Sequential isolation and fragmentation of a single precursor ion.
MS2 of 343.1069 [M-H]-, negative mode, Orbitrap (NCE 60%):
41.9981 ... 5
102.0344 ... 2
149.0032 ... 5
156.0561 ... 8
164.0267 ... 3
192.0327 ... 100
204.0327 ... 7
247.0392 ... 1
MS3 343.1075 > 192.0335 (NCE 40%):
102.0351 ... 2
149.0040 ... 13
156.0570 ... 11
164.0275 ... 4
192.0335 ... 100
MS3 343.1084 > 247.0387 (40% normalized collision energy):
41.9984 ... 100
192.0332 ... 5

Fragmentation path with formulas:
C16H16ClN6O- -(C7H9N3O)-> C9H7ClN3-
C16H16ClN6O- -(C5H8N2)-> C11H8ClN4O-
{"formula": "C16H17ClN6O", "smiles": "Cc1nn(C)cc1C(=O)NCCc1nc(-c2ccc(Cl)cc2)n[nH]1"}
